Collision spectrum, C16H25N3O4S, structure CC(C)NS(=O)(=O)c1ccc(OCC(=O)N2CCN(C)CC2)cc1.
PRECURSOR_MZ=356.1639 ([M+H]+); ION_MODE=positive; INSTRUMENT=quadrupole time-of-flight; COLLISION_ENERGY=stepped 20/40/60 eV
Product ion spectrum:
70.0652 8
99.0681 10
99.0918 6
101.1077 8
183.0356 6
297.0909 48
314.1179 10
356.1644 100
CCS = 179.1
